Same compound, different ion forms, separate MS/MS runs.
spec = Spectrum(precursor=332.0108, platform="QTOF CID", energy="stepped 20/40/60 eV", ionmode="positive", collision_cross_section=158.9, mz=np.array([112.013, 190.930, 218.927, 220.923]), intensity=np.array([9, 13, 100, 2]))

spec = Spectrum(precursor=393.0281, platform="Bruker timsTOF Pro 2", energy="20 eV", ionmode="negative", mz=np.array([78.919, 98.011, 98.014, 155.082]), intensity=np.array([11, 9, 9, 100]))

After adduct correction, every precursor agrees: 348.0301 from 332.0108 as [M+H-NH3]+; 348.0299 from 393.0281 as [M+HCOO]-.
- What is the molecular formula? C13H15BrF2N2O2
- Fragment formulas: from the [M+H-NH3]+ precursor, 218.927 C7H2BrF2O+, 190.930 C6H2BrF2+, 112.013 C6H2F2+
- Molecular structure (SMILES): CC(C)CN(CC(N)=O)C(=O)c1cc(F)c(F)cc1Br
